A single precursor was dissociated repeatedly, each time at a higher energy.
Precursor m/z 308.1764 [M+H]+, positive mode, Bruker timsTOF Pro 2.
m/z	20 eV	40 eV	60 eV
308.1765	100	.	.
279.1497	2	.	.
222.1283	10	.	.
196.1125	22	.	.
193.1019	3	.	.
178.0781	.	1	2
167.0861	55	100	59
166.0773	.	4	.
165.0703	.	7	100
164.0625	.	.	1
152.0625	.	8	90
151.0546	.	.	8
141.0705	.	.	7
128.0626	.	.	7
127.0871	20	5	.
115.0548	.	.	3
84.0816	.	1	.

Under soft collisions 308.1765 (C19H22N3O+) leads; under hard collisions 165.0703 (C13H9+) leads.
MS2 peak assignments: 196.1125 C14H14N+, 167.0861 C13H11+, 165.0703 C13H9+, 152.0625 C12H8+, 127.0871 C6H11N2O+. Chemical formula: C19H21N3O. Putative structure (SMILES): O=C1NCCN1C1CN(Cc2cccc(-c3ccccc3)c2)C1. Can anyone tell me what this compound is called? 1-[1-({[1,1'-biphenyl]-3-yl}methyl)azetidin-3-yl]imidazolidin-2-one.
